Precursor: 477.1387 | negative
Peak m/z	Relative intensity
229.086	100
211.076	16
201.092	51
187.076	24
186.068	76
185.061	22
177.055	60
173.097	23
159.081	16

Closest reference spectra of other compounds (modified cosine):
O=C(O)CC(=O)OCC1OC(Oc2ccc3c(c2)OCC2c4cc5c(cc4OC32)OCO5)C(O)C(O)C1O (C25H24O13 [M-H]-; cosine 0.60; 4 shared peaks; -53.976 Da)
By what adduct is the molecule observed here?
[M+HCOO]-
Which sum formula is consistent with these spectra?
C22H24O9
Key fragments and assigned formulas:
229.086 C14H13O3-, 201.092 C13H13O2-, 187.076 C12H11O2-, 186.068 C12H10O2-, 177.055 C10H9O3-
Chemical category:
Prenol lipids / Terpene lactones
Origin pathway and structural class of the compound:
Terpenoids / Sesquiterpenoids / Guaiane sesquiterpenoids
Give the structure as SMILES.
C=C1C(=O)OC2C1C(OC(=O)C(=CC)COC(C)=O)C(O)C(C)=C1C(=O)C3OC3(C)C12
MS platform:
Orbitrap ID-X, MSn scans merged into one pseudo-MS2
Energy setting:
NCE 15/20/40/60 merged
